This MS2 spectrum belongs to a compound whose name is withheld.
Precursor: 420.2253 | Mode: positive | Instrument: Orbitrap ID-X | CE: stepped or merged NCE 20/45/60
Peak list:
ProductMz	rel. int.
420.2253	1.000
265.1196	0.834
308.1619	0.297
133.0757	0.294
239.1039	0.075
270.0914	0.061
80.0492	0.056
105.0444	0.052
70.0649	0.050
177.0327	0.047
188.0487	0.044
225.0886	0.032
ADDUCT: [M+H]+
FORMULA: C21H25N9O
SMILES: CC(C)c1noc(CN2CCCN(c3ccc4nnc(-c5cccnc5)n4n3)CC2)n1
